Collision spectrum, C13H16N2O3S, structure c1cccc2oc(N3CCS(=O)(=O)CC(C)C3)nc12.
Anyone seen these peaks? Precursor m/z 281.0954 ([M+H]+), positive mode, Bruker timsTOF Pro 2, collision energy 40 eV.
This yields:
- S (> 30 %): 134.048 [C7H6N2O+], 135.056 [C7H7N2O+], 147.055 [C8H7N2O+], 161.072 [C9H9N2O+]
- M (5–30 %): 93.001 [C2H5O2S+], 120.045 [C7H6NO+], 133.053, 146.061 [C9H8NO+], 173.072 [C10H9N2O+], 175.087 [C10H11N2O+], 189.103 [C11H13N2O+], 281.096 [C13H17N2O3S+]
- W (≤ 5 %): 74.991 [C2H3OS+], 91.055, 93.034, 119.037 [C7H5NO+], 173.108 [C11H13N2+], 187.087 [C11H11N2O+], 188.094 [C11H12N2O+], 201.103 [C12H13N2O+]
CCS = 160.0
